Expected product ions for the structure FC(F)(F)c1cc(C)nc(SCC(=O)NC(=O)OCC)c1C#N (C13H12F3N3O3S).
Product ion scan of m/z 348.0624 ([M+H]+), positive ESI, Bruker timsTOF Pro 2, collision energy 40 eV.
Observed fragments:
231.021, 100; 187.049, 24 (C8H6F3N2+); 233.016, 5; 102.019, 2 (C3H4NO3+)
